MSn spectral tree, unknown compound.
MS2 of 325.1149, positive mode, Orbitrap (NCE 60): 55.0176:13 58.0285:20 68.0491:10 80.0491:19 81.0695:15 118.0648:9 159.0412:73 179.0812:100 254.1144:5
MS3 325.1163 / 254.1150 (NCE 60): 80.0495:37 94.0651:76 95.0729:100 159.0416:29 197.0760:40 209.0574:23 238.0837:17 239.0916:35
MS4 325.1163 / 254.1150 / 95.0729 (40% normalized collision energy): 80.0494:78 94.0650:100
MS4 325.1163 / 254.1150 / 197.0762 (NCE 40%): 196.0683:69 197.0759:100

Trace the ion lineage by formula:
C16H16F3N2O2+, minus C2HNO2 gives C14H15F3N+, minus C8H6F3 gives C6H9N+
C16H16F3N2O2+, minus C2HNO2 gives C14H15F3N+, minus F2H5N gives C14H10F+
ADDUCT: [M+H]+
FORMULA: C16H15F3N2O2
SMILES: CN1C(=O)NC(c2cccc(C(F)(F)F)c2)C2=C1CCCC2=O
